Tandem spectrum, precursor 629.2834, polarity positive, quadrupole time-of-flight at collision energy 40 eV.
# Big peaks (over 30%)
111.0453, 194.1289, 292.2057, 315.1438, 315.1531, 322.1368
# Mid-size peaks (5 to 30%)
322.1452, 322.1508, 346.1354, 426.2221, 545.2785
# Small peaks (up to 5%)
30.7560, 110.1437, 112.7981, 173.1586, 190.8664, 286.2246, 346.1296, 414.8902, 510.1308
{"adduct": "[2M+H]+", "formula": "C16H18N4O3", "precursor_ion": "C32H37N8O6+", "fragments": "315.1438 C16H19N4O3+; 194.1289 C10H16N3O+", "smiles": "Cc1noc(C23CCCC2CN(C(=O)c2ccc(O)nc2)C3)n1"}
